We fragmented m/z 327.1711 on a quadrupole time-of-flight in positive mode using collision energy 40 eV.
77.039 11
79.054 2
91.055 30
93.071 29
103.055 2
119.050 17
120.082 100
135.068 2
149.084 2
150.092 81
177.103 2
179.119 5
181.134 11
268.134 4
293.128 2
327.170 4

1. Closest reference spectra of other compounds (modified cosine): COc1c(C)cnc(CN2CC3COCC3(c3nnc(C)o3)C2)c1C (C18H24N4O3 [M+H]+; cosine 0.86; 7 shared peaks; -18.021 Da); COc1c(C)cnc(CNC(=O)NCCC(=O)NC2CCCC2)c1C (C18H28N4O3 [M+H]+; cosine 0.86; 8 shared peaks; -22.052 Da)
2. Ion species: [M+H]+
3. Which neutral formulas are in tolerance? C13H28Cl2N4O (-0.6 ppm), C19H22N2O3 (+2.4 ppm), C17H19FN6 (-5.2 ppm); 40 CHNOPSFCl formulas within 10 ppm
4. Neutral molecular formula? C19H22N2O3
5. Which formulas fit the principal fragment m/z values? 150.092 C9H12NO+, 120.082 C8H10N+, 91.055 C7H7+
6. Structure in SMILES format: COc1c(C)cnc(CN(C)C(=O)C2Cc3ccccc3O2)c1C
7. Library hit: N-[(4-methoxy-3,5-dimethylpyridin-2-yl)methyl]-N-methyl-2,3-dihydro-1-benzofuran-2-carboxamide
